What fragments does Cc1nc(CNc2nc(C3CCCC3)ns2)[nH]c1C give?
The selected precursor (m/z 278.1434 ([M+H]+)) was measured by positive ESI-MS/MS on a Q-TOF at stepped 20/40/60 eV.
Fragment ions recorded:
- 75.002	0.04
- 109.076	1.00 <C6H9N2+>
- 128.053	0.14
- 170.075	0.68 <C7H12N3S+>
- 278.144	0.12 <C13H20N5S+>
